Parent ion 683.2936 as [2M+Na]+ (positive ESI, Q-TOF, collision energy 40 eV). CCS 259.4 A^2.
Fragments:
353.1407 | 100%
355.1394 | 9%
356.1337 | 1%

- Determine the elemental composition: C17H22N4OS
- Major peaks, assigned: 353.1407 C17H22N4NaOS+
